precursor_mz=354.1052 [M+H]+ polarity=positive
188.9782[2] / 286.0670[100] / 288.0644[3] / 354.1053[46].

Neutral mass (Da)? 353.0965. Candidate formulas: C10H16FN5O8 (-1.0 ppm), C13H15N5O7 (+2.2 ppm), C16H20ClN3O2S (+4.1 ppm); 97 CHNOPSFCl formulas within 10 ppm. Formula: C16H20ClN3O2S. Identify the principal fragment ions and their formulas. 286.0670 C13H17ClNO2S+. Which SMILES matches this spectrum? c1cnn(CC2CCN(S(=O)(=O)c3ccc(C)c(Cl)c3)CC2)c1. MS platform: Bruker timsTOF Pro 2. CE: 20 eV.
